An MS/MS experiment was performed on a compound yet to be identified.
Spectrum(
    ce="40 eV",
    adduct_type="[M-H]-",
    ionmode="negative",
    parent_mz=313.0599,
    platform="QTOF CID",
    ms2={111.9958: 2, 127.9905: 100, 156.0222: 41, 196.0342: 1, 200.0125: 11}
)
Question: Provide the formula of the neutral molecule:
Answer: C13H15ClN2O5
Question: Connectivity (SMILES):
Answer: CCOc1ncc(C(=O)N2CCOCC2C(=O)O)cc1Cl
